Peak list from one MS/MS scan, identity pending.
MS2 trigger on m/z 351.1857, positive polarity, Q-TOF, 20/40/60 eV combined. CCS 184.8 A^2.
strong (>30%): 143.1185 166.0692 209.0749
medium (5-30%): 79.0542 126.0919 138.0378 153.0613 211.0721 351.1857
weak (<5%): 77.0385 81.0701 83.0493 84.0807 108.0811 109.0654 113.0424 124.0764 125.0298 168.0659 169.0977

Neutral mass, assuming [M+H]+: 351.1857 - 1.0073 = 350.1784 Da.
45 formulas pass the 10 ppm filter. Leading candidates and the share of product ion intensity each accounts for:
C17H26N4O2S +2.2 ppm, 97%
C16H28ClFN2O3 +3.4 ppm, 72%
C15H28FN2O4P +3.9 ppm, 73%
C10H23FN10OS +6.6 ppm, 97%
Coverage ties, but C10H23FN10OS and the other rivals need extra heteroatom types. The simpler C17H26N4O2S is right (+2.2 ppm; RDBE 7).
Observed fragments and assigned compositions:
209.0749 C10H13N2OS+, loss of C7H14N2O
166.0692 C9H12NS+, loss of C8H15N3O2
153.0613 C8H11NS+, loss of C9H16N3O2
143.1185 C7H15N2O+, loss of C10H12N2OS
126.0919 C7H12NO+, loss of C10H15N3OS
Which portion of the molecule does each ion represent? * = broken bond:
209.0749 *C(=O)NCCc1nc2c(s1)CCCC2
166.0692 *CCc1nc2c(s1)CCCC2
153.0613 *Cc1nc2c(s1)CCCC2
143.1185 *N1CCCC(CC(N)=O)C1
Result: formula C17H26N4O2S, SMILES NC(=O)CC1CCCN(C(=O)NCCc2nc3c(s2)CCCC3)C1
